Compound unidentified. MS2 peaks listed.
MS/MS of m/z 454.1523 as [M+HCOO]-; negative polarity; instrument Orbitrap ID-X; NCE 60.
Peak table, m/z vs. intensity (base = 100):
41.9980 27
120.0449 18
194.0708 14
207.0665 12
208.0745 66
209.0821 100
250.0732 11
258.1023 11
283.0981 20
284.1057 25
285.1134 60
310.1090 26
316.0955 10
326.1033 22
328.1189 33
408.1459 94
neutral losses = CH2O2 (formic acid from the adduct) to 408.1459
formula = C24H19N5O2
smiles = O=C(NCc1ccco1)c1cccc(Nc2c(-c3ccccc3)nc3cnccn23)c1
name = N-[(FURAN-2-YL)METHYL]-3-({2-PHENYLIMIDAZO[1,2-A]PYRAZIN-3-YL}AMINO)BENZAMIDE
